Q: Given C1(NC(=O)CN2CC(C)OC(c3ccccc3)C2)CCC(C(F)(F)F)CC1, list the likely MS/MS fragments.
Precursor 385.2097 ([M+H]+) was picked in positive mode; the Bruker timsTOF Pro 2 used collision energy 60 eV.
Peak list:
mz:
70.065,91.054,105.070,118.066,130.066,131.070,132.081,160.113
Int.:
1.00,0.56,0.97,0.38,0.78,0.42,0.60,0.88
ion:
C4H8N+,C7H7+,C8H9+,C8H8N+,-,-,C9H10N+,-
CCS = 201.8
